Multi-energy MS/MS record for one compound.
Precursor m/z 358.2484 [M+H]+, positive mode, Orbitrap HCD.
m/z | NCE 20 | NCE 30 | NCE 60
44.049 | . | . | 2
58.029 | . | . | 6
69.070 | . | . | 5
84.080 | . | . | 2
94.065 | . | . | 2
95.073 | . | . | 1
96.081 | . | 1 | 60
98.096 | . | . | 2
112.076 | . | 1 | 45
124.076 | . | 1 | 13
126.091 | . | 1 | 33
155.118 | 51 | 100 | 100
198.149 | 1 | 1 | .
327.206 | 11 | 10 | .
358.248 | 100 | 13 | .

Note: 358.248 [C21H32N3O2+] is the top peak at low CE, replaced by 155.118 [C8H15N2O+] once the energy is high.
1. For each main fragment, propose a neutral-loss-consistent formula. 327.206 C20H27N2O2+, 155.118 C8H15N2O+, 126.091 C7H12NO+, 124.076 C7H10NO+, 112.076 C6H10NO+, 96.081 C6H10N+
2. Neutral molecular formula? C21H31N3O2
3. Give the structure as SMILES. c1(CC2CCN(C(=O)CN3CCC(C(=O)NC)CC3)CC2)ccccc1
